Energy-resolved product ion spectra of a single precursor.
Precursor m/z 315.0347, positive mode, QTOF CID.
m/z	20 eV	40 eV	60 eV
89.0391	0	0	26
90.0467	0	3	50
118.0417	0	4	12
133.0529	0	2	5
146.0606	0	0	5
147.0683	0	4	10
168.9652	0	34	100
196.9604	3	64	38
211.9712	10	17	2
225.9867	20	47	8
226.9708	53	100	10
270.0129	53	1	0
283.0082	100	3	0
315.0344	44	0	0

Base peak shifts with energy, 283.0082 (C11H12BrN2O2+) first, then 168.9652 (C7H6Br+) at the top of the ramp.
1. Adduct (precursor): [M+H]+
2. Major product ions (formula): 283.0082 C11H12BrN2O2+, 270.0129 C11H13BrNO2+, 226.9708 C9H8BrO2+, 225.9867 C9H9BrNO+, 211.9712 C8H7BrNO+, 196.9604 C8H6BrO+, 168.9652 C7H6Br+, 147.0683 C9H9NO+
3. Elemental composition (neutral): C12H15BrN2O3
4. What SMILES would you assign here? COC(=O)c1ccc(Br)cc1CN(C)CC(N)=O
